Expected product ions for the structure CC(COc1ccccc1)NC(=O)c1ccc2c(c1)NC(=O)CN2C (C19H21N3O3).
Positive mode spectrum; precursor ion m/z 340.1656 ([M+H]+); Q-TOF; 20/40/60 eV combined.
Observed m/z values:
above 30% of base peak: 189.0663 [C10H9N2O2+]. 5-30%: 161.0712 [C9H9N2O+]; 133.0765 [C8H9N2+]. below 5%: 246.1239 [C13H16N3O2+]; 132.0686 [C8H8N2+]; 106.0658 [C7H8N+]; 92.0500 [C6H6N+].
CCS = 188.4
